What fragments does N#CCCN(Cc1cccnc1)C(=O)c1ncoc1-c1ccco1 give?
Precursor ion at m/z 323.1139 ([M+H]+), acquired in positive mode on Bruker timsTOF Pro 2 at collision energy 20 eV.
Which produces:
92.050=15% [C6H6N+], 162.019=61% [C8H4NO3+], 227.082=8%, 253.061=24% [C14H9N2O3+], 323.114=100% [C17H15N4O3+]
